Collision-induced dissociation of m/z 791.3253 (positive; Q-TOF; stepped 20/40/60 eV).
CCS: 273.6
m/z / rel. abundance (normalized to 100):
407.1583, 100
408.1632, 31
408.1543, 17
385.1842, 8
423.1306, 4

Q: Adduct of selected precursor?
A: [2M+Na]+
Q: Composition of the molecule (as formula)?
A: C21H24N2O5
Q: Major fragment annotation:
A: 407.1583 C21H24N2NaO5+
